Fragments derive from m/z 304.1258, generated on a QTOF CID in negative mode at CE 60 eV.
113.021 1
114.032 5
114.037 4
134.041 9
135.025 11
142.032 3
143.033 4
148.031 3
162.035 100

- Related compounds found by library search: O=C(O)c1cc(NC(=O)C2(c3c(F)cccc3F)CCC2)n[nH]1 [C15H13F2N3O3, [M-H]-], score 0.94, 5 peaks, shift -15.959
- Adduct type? [M-H]-
- Which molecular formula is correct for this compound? C16H17F2N3O
- Compound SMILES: O=C(NCCc1cn[nH]c1)C1(c2c(F)cccc2F)CCC1
